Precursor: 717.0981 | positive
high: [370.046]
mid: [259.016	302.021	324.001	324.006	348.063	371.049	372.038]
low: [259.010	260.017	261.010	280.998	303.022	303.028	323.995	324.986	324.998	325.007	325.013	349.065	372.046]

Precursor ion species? [2M+Na]+. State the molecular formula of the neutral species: C13H12F3N3O3S. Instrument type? Bruker timsTOF Pro 2. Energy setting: 40 eV. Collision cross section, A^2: 236.2.
